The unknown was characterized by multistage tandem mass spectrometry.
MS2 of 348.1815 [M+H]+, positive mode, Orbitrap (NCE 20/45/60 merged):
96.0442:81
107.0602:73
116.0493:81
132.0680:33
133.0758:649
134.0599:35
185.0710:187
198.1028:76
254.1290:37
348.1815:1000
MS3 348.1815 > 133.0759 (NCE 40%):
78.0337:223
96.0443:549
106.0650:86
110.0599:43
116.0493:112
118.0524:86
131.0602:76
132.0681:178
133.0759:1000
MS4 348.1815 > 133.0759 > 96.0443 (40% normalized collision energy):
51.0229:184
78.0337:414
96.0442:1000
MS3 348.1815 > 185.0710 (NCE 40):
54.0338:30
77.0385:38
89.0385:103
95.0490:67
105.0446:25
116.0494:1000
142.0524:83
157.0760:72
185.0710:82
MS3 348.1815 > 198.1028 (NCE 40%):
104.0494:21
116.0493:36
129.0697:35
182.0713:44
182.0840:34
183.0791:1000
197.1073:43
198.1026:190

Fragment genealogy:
C20H22N5O+ -(C12H13N3O)-> C8H9N2+
C20H22N5O+ -(C9H13N3)-> C11H9N2O+
C20H22N5O+ -(C8H10N2O)-> C12H12N3+
formula	C20H21N5O
smiles	CN(C(=O)c1cc(-c2ccccc2)nn1C)C1CN(c2ccccn2)C1
